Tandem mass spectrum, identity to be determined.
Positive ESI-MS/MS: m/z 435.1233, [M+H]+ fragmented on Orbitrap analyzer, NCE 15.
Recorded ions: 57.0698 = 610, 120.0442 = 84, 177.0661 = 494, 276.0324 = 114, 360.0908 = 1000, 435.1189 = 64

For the [M+H]+ case the neutral comes to 435.1233 - 1.0073 = 434.1160 Da.
Q: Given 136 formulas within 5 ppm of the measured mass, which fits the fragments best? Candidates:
C13H19F5N6O3S +0.2 ppm, 100%
C12H20FN10O3PS -0.5 ppm, 100%
C13H20ClFN10O2S -0.9 ppm, 100%
C14H23F4N4O3PS -1.0 ppm, 100%
C20H22N2O7S +2.9 ppm, 100%
Rather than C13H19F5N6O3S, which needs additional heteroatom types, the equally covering C20H22N2O7S is selected (+2.9 ppm, RDBE 11).
Formulas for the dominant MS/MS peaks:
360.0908 C18H18NO5S+, loss of glycine (C2H5NO2)
276.0324 C13H10NO4S+, loss of C7H13NO3
177.0661 C9H9N2O2+, loss of C11H14O5S
120.0442 C7H6NO+, loss of C13H17NO6S
57.0698 C4H9+, loss of C16H14N2O7S; butyl cation
Fragment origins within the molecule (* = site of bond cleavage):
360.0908 *C(=O)c1ccccc1NS(=O)(=O)c1ccc(OC(=O)C(C)(C)C)cc1
177.0661 *Nc1ccccc1C(=O)NCC(*)=O
57.0698 *C(C)(C)C
Identification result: Sivelestat (C20H22N2O7S) with SMILES CC(C)(C)C(=O)Oc1ccc(S(=O)(=O)Nc2ccccc2C(=O)NCC(=O)O)cc1.
